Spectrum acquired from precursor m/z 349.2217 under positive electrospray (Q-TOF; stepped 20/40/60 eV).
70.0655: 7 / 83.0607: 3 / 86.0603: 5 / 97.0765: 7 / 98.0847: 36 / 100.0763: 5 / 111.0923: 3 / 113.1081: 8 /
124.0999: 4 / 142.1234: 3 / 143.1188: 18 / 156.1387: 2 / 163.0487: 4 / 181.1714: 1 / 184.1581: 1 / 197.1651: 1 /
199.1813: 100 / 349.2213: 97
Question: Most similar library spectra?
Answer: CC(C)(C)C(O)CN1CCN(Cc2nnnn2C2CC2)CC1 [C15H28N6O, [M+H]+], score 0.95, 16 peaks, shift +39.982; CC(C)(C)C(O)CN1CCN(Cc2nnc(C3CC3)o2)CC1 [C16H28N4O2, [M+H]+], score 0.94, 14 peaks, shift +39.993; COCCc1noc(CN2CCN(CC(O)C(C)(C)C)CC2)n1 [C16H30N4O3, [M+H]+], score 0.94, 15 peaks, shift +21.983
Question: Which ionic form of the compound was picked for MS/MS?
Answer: [M+H]+
Question: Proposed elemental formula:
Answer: C16H27F3N4O
Question: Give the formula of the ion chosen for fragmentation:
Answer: C16H28F3N4O+
Question: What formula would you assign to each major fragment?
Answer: 199.1813 C11H23N2O+, 143.1188 C7H15N2O+, 113.1081 C6H13N2+, 100.0763 C5H10NO+, 98.0847 C5H10N2+, 97.0765 C5H9N2+, 86.0603 C4H8NO+, 70.0655 C4H8N+
Question: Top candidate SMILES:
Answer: CC(C)(C)C(O)CN1CCN(Cc2nccn2CC(F)(F)F)CC1
